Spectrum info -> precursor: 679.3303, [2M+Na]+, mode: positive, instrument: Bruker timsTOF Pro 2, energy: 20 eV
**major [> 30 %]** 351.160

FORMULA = C18H21FN4O
PRECURSOR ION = C36H42F2N8NaO2+
